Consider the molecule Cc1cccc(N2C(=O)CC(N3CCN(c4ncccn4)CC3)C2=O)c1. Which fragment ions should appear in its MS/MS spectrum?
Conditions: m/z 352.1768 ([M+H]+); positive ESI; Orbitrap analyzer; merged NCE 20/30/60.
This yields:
M/Z: 70.0648; 72.0440; 80.0491; 95.0600; 96.0552; 97.0393; 118.0648; 120.0554; 122.0710; 134.0598; 148.0866; 149.0819; 160.0754; 165.1136; 175.0978; 188.0706; 191.1292; 217.1086; 324.1825; 352.1770
RelativeIntensity: 0.04; 0.05; 0.08; 0.07; 0.04; 0.03; 0.04; 0.03; 1.00; 0.04; 0.25; 0.05; 0.05; 0.10; 0.03; 0.04; 0.27; 0.84; 0.19; 0.95
assignment: C4H8N+; C3H6NO+; C5H6N+; C5H7N2+; C4H6N3+; C4H5N2O+; C8H8N+; C6H6N3+; C6H8N3+; C8H8NO+; C8H10N3+; C7H9N4+; C10H10NO+; C8H13N4+; C9H11N4+; C11H10NO2+; C10H15N4+; C11H13N4O+; C18H22N5O+; C19H22N5O2+
